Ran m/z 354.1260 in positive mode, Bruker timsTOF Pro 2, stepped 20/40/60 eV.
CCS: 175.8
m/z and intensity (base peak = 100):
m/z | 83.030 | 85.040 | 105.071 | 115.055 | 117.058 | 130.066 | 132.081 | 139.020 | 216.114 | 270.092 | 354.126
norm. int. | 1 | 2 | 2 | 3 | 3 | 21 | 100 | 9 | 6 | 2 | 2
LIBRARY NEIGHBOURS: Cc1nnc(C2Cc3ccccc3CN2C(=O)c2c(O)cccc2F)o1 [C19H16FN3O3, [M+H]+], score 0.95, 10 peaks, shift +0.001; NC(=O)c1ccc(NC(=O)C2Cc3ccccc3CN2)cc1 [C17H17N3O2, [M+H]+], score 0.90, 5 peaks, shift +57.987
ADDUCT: [M+Na]+
FORMULA: C14H22FN3O3S
FRAGMENTS: 132.081 C9H10N+; 117.058 C8H7N+; 115.055 C9H7+
NAME: N-[2-(dimethylamino)-2-(3-fluorophenyl)ethyl]morpholine-4-sulfonamide
SMILES: CN(C)C(CNS(=O)(=O)N1CCOCC1)c1cccc(F)c1
